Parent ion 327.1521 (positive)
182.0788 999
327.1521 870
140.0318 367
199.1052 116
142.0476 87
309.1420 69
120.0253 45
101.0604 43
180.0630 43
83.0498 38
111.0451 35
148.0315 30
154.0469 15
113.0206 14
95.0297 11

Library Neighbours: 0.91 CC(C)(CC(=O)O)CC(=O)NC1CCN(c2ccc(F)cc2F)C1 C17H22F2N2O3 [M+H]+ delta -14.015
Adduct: [M+H]+
Neutral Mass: 326.1442
Candidate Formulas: C16H20F2N2O3 (+1.9 ppm), C11H24ClFN6S (-2.3 ppm), C14H17F3N6 (-5.7 ppm), C9H23FN8S2 (-7.0 ppm), C11H18F4N6O (-9.2 ppm); 42 CHNOPSFCl formulas within 10 ppm
Formula: C16H20F2N2O3
Precursor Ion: C16H21F2N2O3+
Fragments: 309.1420 C16H19F2N2O2+, 199.1052 C10H13F2N2+, 182.0788 C10H10F2N+, 142.0476 C7H6F2N+, 140.0318 C7H4F2N+
Smiles: C(=O)(CCCCC(=O)O)NC1CCN(c2c(F)cccc2F)C1
Instrument: Bruker timsTOF Pro 2
Collision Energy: stepped 20/40/60 eV
Ccs: 171.1
